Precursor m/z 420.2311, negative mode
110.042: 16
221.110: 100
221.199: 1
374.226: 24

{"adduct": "[M+HCOO]-", "formula": "C21H30FN3O2", "smiles": "CC1CCC(CNC(=O)N2CCC(C(=O)Nc3cccc(F)c3)CC2)CC1", "instrument": "Bruker timsTOF Pro 2", "collision_energy": "stepped 20/40/60 eV", "ccs": "207.7"}
